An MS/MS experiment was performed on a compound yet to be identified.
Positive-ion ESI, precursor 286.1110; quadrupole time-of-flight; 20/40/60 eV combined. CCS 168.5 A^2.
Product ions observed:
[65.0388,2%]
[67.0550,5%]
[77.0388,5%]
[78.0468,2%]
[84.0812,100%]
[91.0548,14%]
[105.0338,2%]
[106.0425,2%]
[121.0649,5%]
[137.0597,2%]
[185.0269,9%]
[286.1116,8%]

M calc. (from [M+H]+): 286.1110 - 1.0073 = 285.1037 Da
Note: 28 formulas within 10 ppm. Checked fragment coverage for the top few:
C11H13F2N5O2 0.0 ppm, 100%
C13H19NO4S +0.9 ppm, 100%
C13H17ClFN3O -2.4 ppm, 100%
C14H12FN5O +4.0 ppm, 100%
Fragment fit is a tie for C13H19NO4S and C11H13F2N5O2. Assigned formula C13H19NO4S (+0.9 ppm, RDBE 5).
Major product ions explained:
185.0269 C8H9O3S+, loss of C5H11NO
121.0649 C8H9O+, loss of C5H11NO3S
91.0548 C7H7+, loss of C6H13NO4S
84.0812 C5H10N+, loss of C8H10O4S
77.0388 C6H5+, loss of C7H15NO4S; phenyl
67.0550 C5H7+, loss of C8H13NO4S
Fragment-to-structure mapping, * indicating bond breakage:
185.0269 *S(=O)(=O)c1ccc(OC)c(C)c1
121.0649 *c1ccc(OC)c(C)c1
91.0548 *c1ccc(*)c(C)c1
Formula C13H19NO4S - structure COc1ccc(S(=O)(=O)NCC2CCCO2)cc1C.
Mirror-image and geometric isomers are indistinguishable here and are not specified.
